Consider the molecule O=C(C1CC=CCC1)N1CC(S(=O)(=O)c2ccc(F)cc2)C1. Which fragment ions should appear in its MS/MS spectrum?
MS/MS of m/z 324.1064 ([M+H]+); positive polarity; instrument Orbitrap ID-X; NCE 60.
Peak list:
strong (>30%): 81.0700
medium (5-30%): 56.0496 79.0544 91.0545 142.9968
weak (<5%): 53.0387 113.0401 123.0358
